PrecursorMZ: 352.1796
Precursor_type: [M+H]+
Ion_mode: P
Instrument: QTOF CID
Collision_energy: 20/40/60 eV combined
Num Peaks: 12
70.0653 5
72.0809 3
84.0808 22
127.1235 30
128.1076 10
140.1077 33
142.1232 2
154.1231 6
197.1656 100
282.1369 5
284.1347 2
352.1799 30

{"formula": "C18H26ClN3O2", "smiles": "c1(NC(=O)C(C)N2CCCN(C(=O)CCC)CC2)ccccc1Cl"}
